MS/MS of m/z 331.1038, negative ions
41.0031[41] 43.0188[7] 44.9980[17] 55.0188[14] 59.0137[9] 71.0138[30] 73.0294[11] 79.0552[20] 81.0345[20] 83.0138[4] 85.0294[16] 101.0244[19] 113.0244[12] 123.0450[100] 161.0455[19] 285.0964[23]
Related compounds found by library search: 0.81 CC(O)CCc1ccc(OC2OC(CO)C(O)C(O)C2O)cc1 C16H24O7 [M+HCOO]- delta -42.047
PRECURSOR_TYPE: [M+HCOO]-
What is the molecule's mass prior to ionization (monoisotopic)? 286.1053
MolecularFormula: C13H18O7
Major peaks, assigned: 285.0964 C13H17O7-; 161.0455 C6H9O5-; 123.0450 C7H7O2-; 101.0244 C4H5O3-; 81.0345 C5H5O-; 79.0552 C6H7-; 71.0138 C3H3O2-; 41.0031 C2HO-
Characteristic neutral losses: CH2O2 (formic acid from the adduct) to 285.0964
Class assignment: Organic oxygen compounds > Organooxygen compounds > Carbohydrates and carbohydrate conjugates
Tentative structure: Cc1cc(O)cc(OC2OC(CO)C(O)C(O)C2O)c1
What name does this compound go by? Orcinol glucoside
Reported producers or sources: Molineria capitulata, Helichrysum arenarium, Curculigo orchioides, among others
Instrument: Orbitrap ID-X, MSn scans merged into one pseudo-MS2
Which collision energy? merged NCE 15/20/40/60
